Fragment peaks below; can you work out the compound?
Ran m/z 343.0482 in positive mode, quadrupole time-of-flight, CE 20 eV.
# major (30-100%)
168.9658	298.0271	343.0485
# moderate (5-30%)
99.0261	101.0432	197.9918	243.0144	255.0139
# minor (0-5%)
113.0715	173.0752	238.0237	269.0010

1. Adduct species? [M+H]+
2. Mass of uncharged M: 342.0401
3. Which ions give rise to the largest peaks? 298.0271 C13H17BrNS+, 243.0144 C9H12BrN2O+, 168.9658 C7H6Br+
4. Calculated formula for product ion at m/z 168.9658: C7H6Br+
5. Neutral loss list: CH3NO (formamide (or NH3 + CO)) to 298.0271
6. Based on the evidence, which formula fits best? C14H19BrN2OS
7. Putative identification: 2-{[(3-bromophenyl)methyl](thian-4-yl)amino}acetamide
8. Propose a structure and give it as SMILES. NC(=O)CN(Cc1cccc(Br)c1)C1CCSCC1
